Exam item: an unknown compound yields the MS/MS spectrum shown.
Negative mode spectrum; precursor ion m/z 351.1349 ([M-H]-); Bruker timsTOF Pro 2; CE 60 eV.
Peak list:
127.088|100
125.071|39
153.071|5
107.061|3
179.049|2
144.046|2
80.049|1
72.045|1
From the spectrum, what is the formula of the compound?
C20H20N2O4
Structure, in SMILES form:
NC(=O)C1CCN(C(=O)c2ccccc2-c2ccccc2C(=O)O)CC1
Chemical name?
2'-(4-carbamoylpiperidine-1-carbonyl)-[1,1'-biphenyl]-2-carboxylic acid
